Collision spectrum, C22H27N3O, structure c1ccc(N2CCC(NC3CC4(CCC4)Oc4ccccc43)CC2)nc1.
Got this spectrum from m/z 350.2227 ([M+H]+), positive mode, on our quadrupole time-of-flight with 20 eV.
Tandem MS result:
107.0492 (41) [C7H7O+]  131.0496 (131) [C9H7O+]  145.1013 (50) [C11H13+]  161.1079 (44) [C10H13N2+]  173.0965 (1000) [C12H13O+]  178.1342 (229) [C10H16N3+].
